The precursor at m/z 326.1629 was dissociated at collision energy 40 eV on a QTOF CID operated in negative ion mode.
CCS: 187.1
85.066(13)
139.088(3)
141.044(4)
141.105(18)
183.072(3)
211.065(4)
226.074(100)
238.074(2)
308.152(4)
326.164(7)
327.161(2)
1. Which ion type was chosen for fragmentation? [M-H]-
2. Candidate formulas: C17H21N5O2 (+2.0 ppm), C11H23F2N5O4 (-5.0 ppm), C10H26N5O5P (+9.2 ppm), C15H20F3N5 (+9.5 ppm); 30 CHNOPSFCl formulas within 10 ppm
3. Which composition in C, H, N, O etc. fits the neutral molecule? C17H21N5O2
4. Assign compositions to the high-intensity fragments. 211.065 C11H7N4O-; 85.066 C5H9O-
5. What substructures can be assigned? alcohol, benzene ring, pyrazole, pyrimidine
6. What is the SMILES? CC(C)C(CO)CNc1nc2c(cnn2-c2ccccc2)c(=O)[nH]1
7. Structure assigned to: 6-{[3-hydroxy-2-(propan-2-yl)propyl]amino}-1-phenyl-1H,4H,5H-pyrazolo[3,4-d]pyrimidin-4-one
